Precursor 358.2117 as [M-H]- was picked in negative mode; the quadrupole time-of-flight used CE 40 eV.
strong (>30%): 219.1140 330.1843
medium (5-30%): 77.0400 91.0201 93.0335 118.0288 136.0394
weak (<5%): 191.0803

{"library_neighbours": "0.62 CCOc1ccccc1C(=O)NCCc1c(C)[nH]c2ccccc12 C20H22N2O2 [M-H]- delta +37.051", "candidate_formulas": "C16H33F3NO2P (-3.1 ppm), C20H29N3O3 (-5.3 ppm), C11H31FN7O3P (-5.6 ppm); 27 CHNOPSFCl formulas within 10 ppm", "formula": "C20H29N3O3", "fragments": "219.1140 C12H15N2O2-; 136.0394 C7H6NO2-; 93.0335 C6H5O-", "smiles": "CCOc1ccccc1C(=O)NCC1(NC(=O)C2CCN(C)C2)CCC1", "name": "N-(1-{[(2-ethoxyphenyl)formamido]methyl}cyclobutyl)-1-methylpyrrolidine-3-carboxamide"}
